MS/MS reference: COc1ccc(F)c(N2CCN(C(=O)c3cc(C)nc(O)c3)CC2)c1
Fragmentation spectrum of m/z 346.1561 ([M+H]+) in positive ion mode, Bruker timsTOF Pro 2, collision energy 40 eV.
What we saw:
108.0450 : 84 / 110.0602 : 6 C6H8NO+ / 136.0400 : 100 / 154.0668 : 10 C8H9FNO+ / 166.0667 : 9 C9H9FNO+ /
168.0821 : 24 C9H11FNO+ / 179.0821 : 17 C9H11N2O2+ / 180.0832 : 10 C10H11FNO+ / 187.0878 : 11 / 205.0978 : 8 /
209.1094 : 12 C11H14FN2O+ / 303.1146 : 19 C16H16FN2O3+
CCS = 177.9
